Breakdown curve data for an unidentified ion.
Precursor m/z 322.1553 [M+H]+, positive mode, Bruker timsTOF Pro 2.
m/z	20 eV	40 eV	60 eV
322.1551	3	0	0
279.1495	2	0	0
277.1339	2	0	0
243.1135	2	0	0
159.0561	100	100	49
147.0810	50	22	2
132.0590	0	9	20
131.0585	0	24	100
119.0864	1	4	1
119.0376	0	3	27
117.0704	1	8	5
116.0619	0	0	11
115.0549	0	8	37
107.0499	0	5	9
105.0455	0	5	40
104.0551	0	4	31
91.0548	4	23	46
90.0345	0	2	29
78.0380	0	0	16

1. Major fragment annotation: 159.0561 C9H7N2O+, 147.0810 C10H11O+, 115.0549 C9H7+, 91.0548 C7H7+
2. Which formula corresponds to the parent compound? C19H19N3O2
3. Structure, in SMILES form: c1cccn2c(C)nc(C(=O)NC3(c4ccc(OC)cc4)CC3)c12
4. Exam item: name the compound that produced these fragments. N-[1-(4-methoxyphenyl)cyclopropyl]-3-methylimidazo[1,5-a]pyridine-1-carboxamide
